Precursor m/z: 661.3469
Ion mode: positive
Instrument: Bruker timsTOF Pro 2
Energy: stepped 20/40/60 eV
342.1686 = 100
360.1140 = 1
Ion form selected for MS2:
[2M+Na]+
Assigned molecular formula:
C18H25NO4
For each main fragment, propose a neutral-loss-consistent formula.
342.1686 C18H25NNaO4+
